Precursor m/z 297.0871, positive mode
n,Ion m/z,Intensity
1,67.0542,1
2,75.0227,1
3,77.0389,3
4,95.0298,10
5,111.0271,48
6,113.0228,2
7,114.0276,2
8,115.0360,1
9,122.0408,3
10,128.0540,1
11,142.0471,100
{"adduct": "[M+H]+", "formula": "C14H14F2N2OS", "fragments": "142.0471 C7H6F2N+", "diagnostic_ions": "77.0389 = phenyl", "groups": "amide, aniline nitrogen, benzene ring, thiophene, aryl fluoride", "smiles": "O=C(CNc1cc(F)ccc1F)NCCc1cccs1", "instrument": "Bruker timsTOF Pro 2", "collision_energy": "40 eV", "ccs": "165.2"}
